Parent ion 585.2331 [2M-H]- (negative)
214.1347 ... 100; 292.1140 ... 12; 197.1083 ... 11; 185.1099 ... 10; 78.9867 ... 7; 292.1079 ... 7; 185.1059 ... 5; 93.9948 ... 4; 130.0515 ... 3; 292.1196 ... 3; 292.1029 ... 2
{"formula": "C14H19N3O2S", "fragments": "214.1347 C13H16N3-; 197.1083 C13H13N2-; 185.1099 C12H13N2-", "smiles": "CS(=O)(=O)N1CCC(Cc2nc3ccccc3[nH]2)CC1", "instrument": "Bruker timsTOF Pro 2", "collision_energy": "60 eV", "ccs": "233.6"}
